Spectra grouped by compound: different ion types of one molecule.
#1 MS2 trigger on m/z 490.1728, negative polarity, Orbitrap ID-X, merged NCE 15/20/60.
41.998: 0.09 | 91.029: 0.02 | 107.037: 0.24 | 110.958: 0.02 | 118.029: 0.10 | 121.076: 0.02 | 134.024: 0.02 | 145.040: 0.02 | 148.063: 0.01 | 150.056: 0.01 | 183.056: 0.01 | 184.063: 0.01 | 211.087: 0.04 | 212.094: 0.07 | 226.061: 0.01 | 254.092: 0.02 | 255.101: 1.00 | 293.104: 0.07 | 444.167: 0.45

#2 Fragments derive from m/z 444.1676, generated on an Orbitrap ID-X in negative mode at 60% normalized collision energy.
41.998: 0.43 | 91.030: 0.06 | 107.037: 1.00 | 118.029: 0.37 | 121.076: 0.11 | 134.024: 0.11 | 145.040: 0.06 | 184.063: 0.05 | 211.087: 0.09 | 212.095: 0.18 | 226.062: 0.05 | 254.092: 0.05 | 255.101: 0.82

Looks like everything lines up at 445.1746 from 490.1728 as [M+HCOO]-, 445.1749 from 444.1676 as [M-H]- neutral.
Formula	C24H23N5O4
Fragments	from the [M-H]- precursor, 211.087 C13H11N2O-, 134.024 C7H4NO2-, 121.076 C7H9N2-, 118.029 C7H4NO-, 41.998 CNO-
Smiles	COc1ccc(-c2nnc(COc3ccc(NC(=O)c4n[nH]c5c4CCCC5)cc3)o2)cc1
